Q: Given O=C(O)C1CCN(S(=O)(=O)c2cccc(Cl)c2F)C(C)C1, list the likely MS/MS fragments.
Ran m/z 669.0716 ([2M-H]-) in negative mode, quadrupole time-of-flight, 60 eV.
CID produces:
big peaks [> 30 %]: 290.0424. mid-size peaks [5–30 %]: 128.9905; 192.9524; 207.9639. small peaks [≤ 5 %]: 63.9623; 152.0282; 170.0173; 213.9702.
